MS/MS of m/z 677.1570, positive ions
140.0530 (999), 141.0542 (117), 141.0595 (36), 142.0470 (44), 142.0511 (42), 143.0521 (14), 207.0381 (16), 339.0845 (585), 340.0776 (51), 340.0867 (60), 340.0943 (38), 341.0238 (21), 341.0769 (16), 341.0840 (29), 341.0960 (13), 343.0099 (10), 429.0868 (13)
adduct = [2M+H]+
formula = C15H18N2O3S2
smiles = Cc1csc(C(C)(C)NC(=O)c2cccc(S(C)(=O)=O)c2)n1
instrument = Bruker timsTOF Pro 2
collision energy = 40 eV
ccs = 242.4
